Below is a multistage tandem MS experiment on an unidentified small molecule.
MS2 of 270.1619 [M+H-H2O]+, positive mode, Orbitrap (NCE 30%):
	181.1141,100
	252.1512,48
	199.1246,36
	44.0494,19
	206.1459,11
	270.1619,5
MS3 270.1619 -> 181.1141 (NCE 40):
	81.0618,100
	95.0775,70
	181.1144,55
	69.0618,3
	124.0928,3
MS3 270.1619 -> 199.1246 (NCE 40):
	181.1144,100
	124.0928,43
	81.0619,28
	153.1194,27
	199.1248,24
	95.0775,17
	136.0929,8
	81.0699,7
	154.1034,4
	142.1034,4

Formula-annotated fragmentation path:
C11H21BN3O4+ -(C3H7NO2)-> C8H14BN2O2+
C11H21BN3O4+ -(C3H5NO)-> C8H16BN2O3+
FORMULA: C11H22BN3O5
NAME: Numidargistat
SMILES: CC(N)C(=O)N1CC(CCCB(O)O)C(N)(C(=O)O)C1
